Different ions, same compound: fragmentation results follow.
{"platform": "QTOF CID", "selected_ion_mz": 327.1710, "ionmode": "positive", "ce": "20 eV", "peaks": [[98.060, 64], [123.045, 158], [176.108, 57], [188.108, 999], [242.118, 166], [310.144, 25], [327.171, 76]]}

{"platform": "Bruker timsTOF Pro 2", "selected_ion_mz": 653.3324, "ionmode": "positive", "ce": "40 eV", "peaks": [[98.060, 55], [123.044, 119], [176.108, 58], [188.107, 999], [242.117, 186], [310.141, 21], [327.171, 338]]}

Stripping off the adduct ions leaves 326.1637 from 327.1710 as [M+H]+, 326.1626 from 653.3324 as [2M+H]+.
formula: C19H22N2O3
fragments: from the [M+H]+ precursor, 242.118 C15H16NO2+; 188.108 C12H14NO+; 176.108 C11H14NO+; 123.045 C7H7O2+; 98.060 C5H8NO+
smiles: CCc1occc1C(=O)NCc1ccc(CN2CCCC2=O)cc1
name: 2-ethyl-N-({4-[(2-oxopyrrolidin-1-yl)methyl]phenyl}methyl)furan-3-carboxamide
